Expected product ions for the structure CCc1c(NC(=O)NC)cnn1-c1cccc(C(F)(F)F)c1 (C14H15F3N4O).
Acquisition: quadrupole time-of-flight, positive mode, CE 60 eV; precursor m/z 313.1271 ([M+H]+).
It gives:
145.0275 (100, C7H4F3+), 172.0376 (33), 198.0526 (15), 199.0527 (24), 200.0661 (22), 211.0513 (14), 212.0627 (20), 238.0601 (20, C11H7F3N3+)
CCS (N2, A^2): 172.3
